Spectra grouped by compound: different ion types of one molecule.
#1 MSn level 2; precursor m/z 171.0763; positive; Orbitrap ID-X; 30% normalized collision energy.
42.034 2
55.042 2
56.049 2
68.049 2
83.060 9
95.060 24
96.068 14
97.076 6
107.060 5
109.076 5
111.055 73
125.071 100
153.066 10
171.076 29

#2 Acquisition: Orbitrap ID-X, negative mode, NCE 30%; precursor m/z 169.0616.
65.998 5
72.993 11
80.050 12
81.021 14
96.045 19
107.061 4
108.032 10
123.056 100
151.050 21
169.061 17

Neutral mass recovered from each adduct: 170.0690 from 171.0763 as [M+H]+, 170.0689 from 169.0616 as [M-H]-.
Molecular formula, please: C7H10N2O3
What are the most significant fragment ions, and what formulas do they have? from the [M-H]- precursor, 151.050 C7H7N2O2-, 123.056 C6H7N2O-, 96.045 C5H6NO-, 80.050 C5H6N-, 72.993 C2HO3-
What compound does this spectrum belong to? 2-hydroxy-3-(1-methyl-1H-pyrazol-4-yl)propanoic acid
SMILES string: Cn1cc(CC(O)C(=O)O)cn1
